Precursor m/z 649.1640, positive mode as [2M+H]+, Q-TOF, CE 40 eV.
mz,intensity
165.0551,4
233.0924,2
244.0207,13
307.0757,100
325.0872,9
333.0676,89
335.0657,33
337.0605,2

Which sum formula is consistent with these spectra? C14H16N2O5S
Main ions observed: 165.0551 C9H9O3+
Identify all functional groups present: carboxylic acid, amide, lactam, methoxy, thioether, benzene ring
Propose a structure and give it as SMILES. COc1ccc(CNC(=O)CN2CSCC2=O)cc1C(=O)O
